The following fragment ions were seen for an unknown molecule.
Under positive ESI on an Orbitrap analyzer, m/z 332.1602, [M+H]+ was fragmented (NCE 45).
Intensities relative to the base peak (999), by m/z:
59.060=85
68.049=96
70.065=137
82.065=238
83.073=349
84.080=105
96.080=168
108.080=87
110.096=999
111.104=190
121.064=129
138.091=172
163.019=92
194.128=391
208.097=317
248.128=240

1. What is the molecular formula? C17H21N3O4
2. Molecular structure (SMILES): N1(CCOc2cccc(C(=O)O)c2)CCCC(c2nc(C)no2)C1
